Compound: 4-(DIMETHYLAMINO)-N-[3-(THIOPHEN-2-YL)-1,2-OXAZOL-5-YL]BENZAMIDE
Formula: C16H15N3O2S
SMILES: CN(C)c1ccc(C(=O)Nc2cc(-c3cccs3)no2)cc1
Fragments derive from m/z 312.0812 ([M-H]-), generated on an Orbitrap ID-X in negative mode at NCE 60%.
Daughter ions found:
41.9980;9.9 "CNO-"|82.9954;3.9 "C4H3S-"|102.0343;100.0 "C7H4N-"|131.0607;44.1 "C8H7N2-"|145.0400;4.4 "C8H5N2O-"|146.0237;5.5|164.0043;6.8 "C7H4N2OS-"|188.0580;7.2 "C10H8N2O2-"|203.0814;2.9|252.0591;5.8 "C14H10N3S-"
